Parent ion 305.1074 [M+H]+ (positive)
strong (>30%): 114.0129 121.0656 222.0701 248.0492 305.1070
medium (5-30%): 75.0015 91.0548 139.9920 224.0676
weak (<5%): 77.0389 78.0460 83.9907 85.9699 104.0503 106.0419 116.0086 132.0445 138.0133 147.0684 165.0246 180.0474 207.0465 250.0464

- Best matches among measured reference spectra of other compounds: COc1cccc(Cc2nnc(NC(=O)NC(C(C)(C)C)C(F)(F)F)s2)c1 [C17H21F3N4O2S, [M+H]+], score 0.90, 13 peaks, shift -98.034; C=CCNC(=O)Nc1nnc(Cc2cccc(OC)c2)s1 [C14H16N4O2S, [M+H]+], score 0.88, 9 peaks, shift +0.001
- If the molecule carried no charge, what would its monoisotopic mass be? 304.0994
- What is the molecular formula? C14H16N4O2S
- Assigned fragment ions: 248.0492 C11H10N3O2S+, 222.0701 C10H12N3OS+, 121.0656 C8H9O+, 114.0129 C3H4N3S+, 91.0548 C7H7+
- How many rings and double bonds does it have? 9
- Best-matching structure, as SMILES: COc1cccc(Cc2nnc(NC(=O)NC3CC3)s2)c1
- Instrument: Bruker timsTOF Pro 2
- CE: stepped 20/40/60 eV
- Collision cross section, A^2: 173.9
